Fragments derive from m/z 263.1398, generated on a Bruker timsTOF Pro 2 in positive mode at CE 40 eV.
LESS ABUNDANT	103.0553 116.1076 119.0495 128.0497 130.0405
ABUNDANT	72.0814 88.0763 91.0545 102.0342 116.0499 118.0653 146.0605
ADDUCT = [M+H]+
FRAGMENTS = 146.0605 C9H8NO+, 128.0497 C9H6N+, 118.0653 C8H8N+, 116.0499 C8H6N+, 102.0342 C7H4N+, 91.0545 C7H7+, 88.0763 C4H10NO+, 72.0814 C4H10N+
FORMULA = C14H18N2O3
RDBE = 7
GROUPS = amide; alcohol; nitrile; benzene ring
SMILES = CC(Oc1cccc(C#N)c1)C(=O)N(C)C(C)CO
NAME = 2-(3-cyanophenoxy)-N-[(2S)-1-hydroxypropan-2-yl]-N-methylpropanamide
